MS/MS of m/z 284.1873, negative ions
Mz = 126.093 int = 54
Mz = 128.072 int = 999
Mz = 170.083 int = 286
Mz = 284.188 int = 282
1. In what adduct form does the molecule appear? [M-H]-
2. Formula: C15H27NO4
3. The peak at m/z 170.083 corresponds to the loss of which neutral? C7H14O
4. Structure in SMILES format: CCCC(O)(CCC)CC(=O)N1CCCCC1C(=O)O
5. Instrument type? Bruker timsTOF Pro 2
6. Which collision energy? 20 eV
7. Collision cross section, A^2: 171.6
